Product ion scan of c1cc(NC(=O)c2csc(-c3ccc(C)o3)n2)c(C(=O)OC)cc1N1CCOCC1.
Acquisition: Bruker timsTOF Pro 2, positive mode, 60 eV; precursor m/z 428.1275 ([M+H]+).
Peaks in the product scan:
strong (>30%): 120.0447 [C7H6NO+] 192.0120 [C9H6NO2S+]
medium (5-30%): 164.0171 [C8H6NOS+] 175.0869 [C10H11N2O+]
weak (<5%): 118.0652 [C8H8N+] 125.0059 131.0643 150.0914 [C9H12NO+] 173.0715 [C10H9N2O+] 178.0788 187.0511 [C10H7N2O2+] 194.0086 203.0809 [C11H11N2O2+] 205.0974 [C11H13N2O2+] 217.0974 [C12H13N2O2+] 219.0767 [C11H11N2O3+] 228.0895 245.0912 [C13H13N2O3+] 261.0699 368.1066 [C19H18N3O3S+]
